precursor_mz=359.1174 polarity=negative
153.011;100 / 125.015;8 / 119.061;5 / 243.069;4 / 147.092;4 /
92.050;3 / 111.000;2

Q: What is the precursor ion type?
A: [M-H]-
Q: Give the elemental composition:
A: C19H21ClN2O3
Q: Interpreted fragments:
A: 243.069 C14H12ClN2-; 153.011 C8H6ClO-; 147.092 C9H11N2-; 125.015 C7H6Cl-; 119.061 C7H7N2-
Q: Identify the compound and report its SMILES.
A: CC1(C)COC(c2cccc(Cl)c2)CN1Cc1ncccc1C(=O)O
Q: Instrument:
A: Bruker timsTOF Pro 2
Q: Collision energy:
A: 40 eV
Q: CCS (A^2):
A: 197.0
